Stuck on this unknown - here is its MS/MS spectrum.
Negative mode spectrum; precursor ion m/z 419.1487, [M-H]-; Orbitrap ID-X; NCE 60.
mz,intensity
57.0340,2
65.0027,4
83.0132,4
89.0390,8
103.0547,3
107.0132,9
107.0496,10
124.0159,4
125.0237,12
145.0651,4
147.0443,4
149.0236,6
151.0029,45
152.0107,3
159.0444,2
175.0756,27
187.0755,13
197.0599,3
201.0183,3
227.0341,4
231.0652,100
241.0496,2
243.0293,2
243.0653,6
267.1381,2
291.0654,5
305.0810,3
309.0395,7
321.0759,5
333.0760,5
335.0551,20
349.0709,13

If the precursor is [M-H]-, then M = 419.1487 + 1.0073 = 420.1560 Da.
90 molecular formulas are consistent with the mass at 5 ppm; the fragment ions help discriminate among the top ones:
C17H27F2N4O2PS -0.2 ppm, 88%
C16H23F3N6O2S +1.1 ppm, 88%
C15H22F2N6O6 -2.2 ppm, 93%
C25H24O6 -3.1 ppm, 100%
The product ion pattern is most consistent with C25H24O6 (mass error -3.1 ppm, RDBE 14).
Product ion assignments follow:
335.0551 C19H11O6-, loss of C6H12
231.0652 C13H11O4-, loss of C12H12O2
187.0755 C12H11O2-, loss of C13H12O4
175.0756 C11H11O2-, loss of C14H12O4
151.0029 C7H3O4-, loss of C18H20O2; flavonoid A-ring RDA ion (1,3A-)
Putative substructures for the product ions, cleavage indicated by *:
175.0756 *c1ccc(O)c2c1OC(C)(C)C=C2
Identification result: Kuwanon A (C25H24O6) with SMILES CC(C)=CCc1c(-c2ccc(O)c3c2OC(C)(C)C=C3)oc2cc(O)cc(O)c2c1=O.
Identify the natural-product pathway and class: Shikimates and Phenylpropanoids; Flavonoids; Flavones
